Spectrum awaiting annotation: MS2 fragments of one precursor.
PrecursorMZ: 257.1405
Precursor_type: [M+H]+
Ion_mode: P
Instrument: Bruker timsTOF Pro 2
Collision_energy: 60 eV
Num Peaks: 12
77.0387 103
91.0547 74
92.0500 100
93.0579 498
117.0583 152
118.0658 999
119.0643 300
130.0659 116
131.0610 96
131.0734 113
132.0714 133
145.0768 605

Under [M+H]+, neutral M equals 257.1405 - 1.0073 = 256.1332 Da.
formula_candidates=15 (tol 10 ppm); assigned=C14H16N4O; error=+3.2 ppm; rdbe=9
Diagnostic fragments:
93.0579 C6H7N+, loss of C8H10N3O
92.0500 C6H6N+, loss of C8H11N3O
77.0387 C6H5+, loss of C8H12N4O
Portions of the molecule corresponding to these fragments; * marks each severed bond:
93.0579 *c1ccnc(C)c1
92.0500 *c1ccnc(C)c1
The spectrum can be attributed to 1-methyl-N-[3-(2-methylpyridin-4-yl)-1H-pyrazol-5-yl]cyclopropane-1-carboxamide, C14H16N4O, Cc1cc(-c2cc(NC(=O)C3(C)CC3)[nH]n2)ccn1.
